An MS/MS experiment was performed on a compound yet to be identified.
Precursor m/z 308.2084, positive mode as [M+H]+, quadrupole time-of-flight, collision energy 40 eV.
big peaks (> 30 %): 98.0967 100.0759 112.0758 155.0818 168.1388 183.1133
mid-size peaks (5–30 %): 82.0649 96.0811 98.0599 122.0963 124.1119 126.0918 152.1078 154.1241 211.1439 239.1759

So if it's [M+H]+, the molecule itself is 308.2084 - 1.0073 = 307.2011 Da.
Neutral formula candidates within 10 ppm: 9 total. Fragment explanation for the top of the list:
C15H25N5O2 +1.0 ppm, 100%
C12H26FN5O3 -2.7 ppm, 86%
C15H30FNO2S +9.7 ppm, 65%
Formula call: C15H25N5O2 | +1.0 ppm | RDBE 6
Assigned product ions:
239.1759 C13H23N2O2+, loss of C2H3N3
183.1133 C9H15N2O2+, loss of C6H11N3
168.1388 C10H18NO+, loss of C5H8N4O
155.0818 C7H11N2O2+, loss of C8H15N3
112.0758 C6H10NO+, loss of C9H16N4O
100.0759 C5H10NO+, loss of C10H16N4O; methylene-morpholinium
98.0967 C6H12N+, loss of C9H14N4O2
Substructure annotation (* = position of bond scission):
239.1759 *CCC(=O)N1CC(CC)C(N2CCOCC2)C1
183.1133 *C(=O)N1CC(*)C(N2CCOCC2)C1
168.1388 *CC(CC)C(C*)N1CCOCC1
112.0758 *CC(*)N1CCOCC1
Compound: CCC1CN(C(=O)CCn2ccnn2)CC1N1CCOCC1; Formula: C15H25N5O2
Closely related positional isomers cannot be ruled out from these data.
